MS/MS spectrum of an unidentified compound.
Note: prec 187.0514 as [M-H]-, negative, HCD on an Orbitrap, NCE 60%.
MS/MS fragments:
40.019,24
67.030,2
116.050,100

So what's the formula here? C10H8N2O2. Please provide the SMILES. c1(C(=O)O)ccccc1-n1cccn1. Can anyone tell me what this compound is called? 2-(1H-pyrazol-1-yl)benzoic acid.
